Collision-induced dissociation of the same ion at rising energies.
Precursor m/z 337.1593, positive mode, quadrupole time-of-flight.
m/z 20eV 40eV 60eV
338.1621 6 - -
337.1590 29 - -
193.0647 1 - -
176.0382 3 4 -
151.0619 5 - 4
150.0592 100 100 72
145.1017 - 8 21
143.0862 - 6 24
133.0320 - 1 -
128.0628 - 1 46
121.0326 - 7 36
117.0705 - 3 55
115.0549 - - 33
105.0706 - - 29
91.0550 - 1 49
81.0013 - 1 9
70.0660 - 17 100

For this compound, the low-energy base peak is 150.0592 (C5H12NO2S+) and the high-energy base peak is 70.0660 (C4H8N+).
- Precursor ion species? [M+H]+
- For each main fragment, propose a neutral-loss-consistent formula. 150.0592 C5H12NO2S+, 145.1017 C11H13+, 143.0862 C11H11+, 128.0628 C10H8+, 121.0326 C4H9O2S+, 117.0705 C9H9+, 115.0549 C9H7+, 105.0706 C8H9+
- Formula: C17H24N2O3S
- Chemical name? 3-methanesulfonyl-N-[(2-methyl-2,3-dihydro-1H-inden-2-yl)methyl]pyrrolidine-1-carboxamide
- 2D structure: N1(C(=O)NCC2(C)Cc3ccccc3C2)CCC(S(C)(=O)=O)C1
